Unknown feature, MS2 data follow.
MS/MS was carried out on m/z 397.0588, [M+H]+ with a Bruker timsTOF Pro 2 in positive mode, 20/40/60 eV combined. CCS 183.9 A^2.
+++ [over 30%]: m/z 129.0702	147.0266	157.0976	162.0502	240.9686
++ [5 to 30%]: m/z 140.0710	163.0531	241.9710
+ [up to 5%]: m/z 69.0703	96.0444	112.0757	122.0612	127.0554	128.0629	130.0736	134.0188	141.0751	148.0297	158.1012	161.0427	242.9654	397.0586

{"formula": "C17H21BrN2O2S", "smiles": "CC1CC(C(=O)NC2c3cc(Br)ccc3SCC2C)CC(=O)N1"}
